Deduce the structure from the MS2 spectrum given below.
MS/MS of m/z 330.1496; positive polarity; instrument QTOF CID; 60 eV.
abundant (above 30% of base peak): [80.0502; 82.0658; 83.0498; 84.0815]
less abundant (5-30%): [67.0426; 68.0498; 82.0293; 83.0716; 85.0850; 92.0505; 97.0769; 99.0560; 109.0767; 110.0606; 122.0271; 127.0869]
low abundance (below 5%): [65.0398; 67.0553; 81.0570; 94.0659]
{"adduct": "[M+H]+", "neutral_mass": "329.1409", "precursor_ion": "C14H24N3O4S+", "fragments": "127.0869 C6H11N2O+, 84.0815 C5H10N+, 83.0498 C5H7O+, 82.0658 C5H8N+, 80.0502 C5H6N+", "diagnostic_ions": "84.0815 = tetrahydropyridinium (piperidine type)", "formula": "C14H23N3O4S", "rdbe": "5", "groups": "sulfonamide; piperidine", "smiles": "CCS(=O)(=O)N1CCC(c2nc(C3CCOCC3)no2)CC1"}
